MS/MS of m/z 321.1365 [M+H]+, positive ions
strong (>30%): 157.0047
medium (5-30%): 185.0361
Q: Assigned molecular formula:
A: C17H21ClN2O2
Q: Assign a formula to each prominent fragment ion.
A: 185.0361 C9H10ClO2+
Q: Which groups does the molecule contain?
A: secondary amine, benzene ring, pyridine, aryl chloride
Q: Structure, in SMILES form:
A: CCOc1cc(CNCc2ccccn2)cc(Cl)c1OCC
Q: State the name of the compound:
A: N-(3-chloro-4,5-diethoxybenzyl)-N-(2-pyridinylmethyl)amine
Q: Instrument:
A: Orbitrap ID-X
Q: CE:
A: NCE 60%
